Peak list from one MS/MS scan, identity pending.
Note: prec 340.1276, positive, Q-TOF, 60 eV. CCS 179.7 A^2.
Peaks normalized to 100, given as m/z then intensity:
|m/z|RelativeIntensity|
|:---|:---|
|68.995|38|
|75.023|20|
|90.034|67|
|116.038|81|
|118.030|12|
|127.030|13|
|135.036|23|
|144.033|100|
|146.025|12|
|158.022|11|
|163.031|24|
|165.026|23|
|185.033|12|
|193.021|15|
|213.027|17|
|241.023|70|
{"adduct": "[M+H]+", "formula": "C16H16F3N3O2", "smiles": "O=C(c1ccc(-c2noc(C(F)(F)F)n2)cc1)N1CCCCCC1"}
